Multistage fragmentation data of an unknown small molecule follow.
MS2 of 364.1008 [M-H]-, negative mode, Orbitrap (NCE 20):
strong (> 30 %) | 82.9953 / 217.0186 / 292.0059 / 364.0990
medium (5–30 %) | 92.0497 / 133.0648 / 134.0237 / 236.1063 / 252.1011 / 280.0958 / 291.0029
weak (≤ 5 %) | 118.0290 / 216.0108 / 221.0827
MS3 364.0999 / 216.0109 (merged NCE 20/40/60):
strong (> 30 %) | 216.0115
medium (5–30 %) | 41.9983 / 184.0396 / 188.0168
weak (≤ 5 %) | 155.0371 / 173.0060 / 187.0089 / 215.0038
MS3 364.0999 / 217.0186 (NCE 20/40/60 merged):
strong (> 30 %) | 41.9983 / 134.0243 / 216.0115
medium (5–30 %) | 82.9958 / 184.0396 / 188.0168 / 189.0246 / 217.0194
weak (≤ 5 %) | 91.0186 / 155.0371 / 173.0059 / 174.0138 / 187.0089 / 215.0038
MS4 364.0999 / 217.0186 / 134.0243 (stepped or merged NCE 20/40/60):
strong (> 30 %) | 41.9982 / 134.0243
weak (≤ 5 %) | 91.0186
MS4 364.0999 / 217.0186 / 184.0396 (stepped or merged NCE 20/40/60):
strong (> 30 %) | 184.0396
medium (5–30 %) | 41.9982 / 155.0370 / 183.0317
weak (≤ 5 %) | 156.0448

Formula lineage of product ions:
C21H18NO3S-, minus C10H12O gives C11H6NO2S-
C21H18NO3S-, minus C10H11O gives C11H7NO2S-, minus C4H3S gives C7H4NO2-
C21H18NO3S-, minus C10H11O gives C11H7NO2S-, minus HS gives C11H6NO2-
Give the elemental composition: C21H19NO3S
Which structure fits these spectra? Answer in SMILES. Cc1ccc(C(=O)COc2cccc(NC(=O)c3cccs3)c2)cc1C
